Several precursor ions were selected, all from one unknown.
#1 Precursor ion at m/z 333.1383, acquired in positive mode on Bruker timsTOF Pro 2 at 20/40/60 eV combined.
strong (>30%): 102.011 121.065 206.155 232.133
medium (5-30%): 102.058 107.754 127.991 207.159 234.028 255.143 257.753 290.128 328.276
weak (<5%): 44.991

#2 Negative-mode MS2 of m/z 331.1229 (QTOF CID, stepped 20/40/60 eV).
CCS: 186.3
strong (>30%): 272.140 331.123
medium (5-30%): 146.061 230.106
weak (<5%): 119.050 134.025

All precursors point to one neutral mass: 332.1310 from 333.1383 as [M+H]+, 332.1302 from 331.1229 as [M-H]-.
Candidate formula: C16H20N4O2S. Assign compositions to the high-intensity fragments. from the [M+H]+ precursor, 232.133 C14H18NO2+; 206.155 C13H20NO+; 127.991 C3H2N3OS+; 121.065 C8H9O+; 102.011 C2H4N3S+. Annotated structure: COc1ccc(C2CCCCCN2C(=O)Nc2nncs2)cc1. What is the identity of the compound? 2-(4-methoxyphenyl)-N-(1,3,4-thiadiazol-2-yl)azepane-1-carboxamide.
